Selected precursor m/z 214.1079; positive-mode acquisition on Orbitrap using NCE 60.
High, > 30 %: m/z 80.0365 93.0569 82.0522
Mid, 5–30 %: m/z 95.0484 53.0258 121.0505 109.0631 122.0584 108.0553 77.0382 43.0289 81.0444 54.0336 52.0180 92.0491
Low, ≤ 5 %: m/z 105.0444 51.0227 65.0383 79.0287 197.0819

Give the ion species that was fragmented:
[M+H]+
Elemental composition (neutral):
C11H11N5
What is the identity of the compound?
phenazopyridine
Structural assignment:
c1ccccc1N=Nc1ccc(N)nc1N
